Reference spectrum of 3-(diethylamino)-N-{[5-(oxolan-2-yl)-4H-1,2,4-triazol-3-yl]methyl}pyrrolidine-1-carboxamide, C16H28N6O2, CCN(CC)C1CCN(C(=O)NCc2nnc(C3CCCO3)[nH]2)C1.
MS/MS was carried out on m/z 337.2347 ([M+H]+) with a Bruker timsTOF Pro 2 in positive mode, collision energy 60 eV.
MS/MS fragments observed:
INTENSE (above 30% of base peak): 85.0401, 86.0970, 98.0971, 115.1235, 134.0725, 141.1031
MODERATE (5-30%): 72.0815, 74.0973, 96.0450, 113.0716, 122.0718, 126.1284
CCS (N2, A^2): 181.2
